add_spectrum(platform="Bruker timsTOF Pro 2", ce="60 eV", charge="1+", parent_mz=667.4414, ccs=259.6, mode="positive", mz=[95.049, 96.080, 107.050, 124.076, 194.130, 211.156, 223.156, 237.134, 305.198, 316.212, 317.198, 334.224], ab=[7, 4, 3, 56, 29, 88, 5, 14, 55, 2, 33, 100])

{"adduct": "[2M+H]+", "neutral_mass": "333.2165", "formula": "C17H27N5O2", "fragments": "334.224 C17H28N5O2+, 317.198 C17H25N4O2+, 305.198 C16H25N4O2+, 211.156 C10H19N4O+, 124.076 C7H10NO+", "rdbe": "7", "smiles": "C1CCCC(Cc2n[nH]c(=O)n2C)C1NC(=O)C=C1CCNCC1"}
